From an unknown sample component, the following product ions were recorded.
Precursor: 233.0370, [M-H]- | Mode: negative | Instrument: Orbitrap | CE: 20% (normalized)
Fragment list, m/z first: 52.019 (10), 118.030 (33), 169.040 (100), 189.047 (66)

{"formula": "C11H7FN2O3", "name": "1-(2-FLUOROPHENYL)-6-OXO-1,6-DIHYDROPYRIDAZINE-3-CARBOXYLIC ACID", "smiles": "O=C(O)c1ccc(=O)n(-c2ccccc2F)n1"}
